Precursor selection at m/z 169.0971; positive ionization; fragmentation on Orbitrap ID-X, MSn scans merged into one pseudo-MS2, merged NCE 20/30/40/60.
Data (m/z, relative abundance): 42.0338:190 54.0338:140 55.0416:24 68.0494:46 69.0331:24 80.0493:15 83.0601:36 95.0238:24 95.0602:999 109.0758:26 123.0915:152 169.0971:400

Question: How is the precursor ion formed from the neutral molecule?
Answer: [M+H]+
Question: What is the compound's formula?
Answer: C8H12N2O2
Question: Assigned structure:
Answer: CC(Cc1cnn(C)c1)C(=O)O
